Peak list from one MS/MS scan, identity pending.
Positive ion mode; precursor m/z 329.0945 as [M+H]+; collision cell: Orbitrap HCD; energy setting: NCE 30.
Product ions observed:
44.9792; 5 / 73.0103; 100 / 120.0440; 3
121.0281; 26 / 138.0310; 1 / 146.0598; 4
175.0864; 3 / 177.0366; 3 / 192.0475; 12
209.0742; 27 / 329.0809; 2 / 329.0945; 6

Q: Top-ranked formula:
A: C17H16N2O3S
Q: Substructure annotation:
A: amide; phenol; thioether; benzene ring
Q: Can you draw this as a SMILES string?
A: C1SCC1Oc1cccc(C=NNC(=O)c2ccccc2O)c1
